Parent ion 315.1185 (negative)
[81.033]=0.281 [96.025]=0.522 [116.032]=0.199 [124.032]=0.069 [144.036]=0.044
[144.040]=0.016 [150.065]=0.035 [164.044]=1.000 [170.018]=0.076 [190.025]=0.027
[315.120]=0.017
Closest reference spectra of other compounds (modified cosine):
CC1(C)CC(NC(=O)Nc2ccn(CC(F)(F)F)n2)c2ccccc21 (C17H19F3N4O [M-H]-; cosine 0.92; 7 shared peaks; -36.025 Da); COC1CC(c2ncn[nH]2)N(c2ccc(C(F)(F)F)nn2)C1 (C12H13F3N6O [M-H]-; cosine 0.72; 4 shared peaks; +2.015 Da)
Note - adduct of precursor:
[M-H]-
Neutral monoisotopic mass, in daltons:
316.1259
Formulas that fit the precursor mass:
C12H15F3N6O (-0.5 ppm), C17H17F5 (+2.3 ppm), C15H14F2N6 (+3.1 ppm), C12H26FO4PS (-5.0 ppm); 52 CHNOPSFCl formulas within 10 ppm
Elemental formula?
C12H15F3N6O
Label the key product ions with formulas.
170.018 C6H2F2N3O-; 164.044 C5H5F3N3-; 124.032 C5H3FN3-; 116.032 C5H4F2N-
functional_groups:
urea; pyrazole; trifluoromethyl
Molecular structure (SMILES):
Cc1nn(C)c(C)c1NC(=O)Nc1ccn(CC(F)(F)F)n1
So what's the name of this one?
1-[1-(2,2,2-trifluoroethyl)-1H-pyrazol-3-yl]-3-(1,3,5-trimethyl-1H-pyrazol-4-yl)urea
Instrument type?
Bruker timsTOF Pro 2
Which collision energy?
stepped 20/40/60 eV
Collision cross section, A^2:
177.0
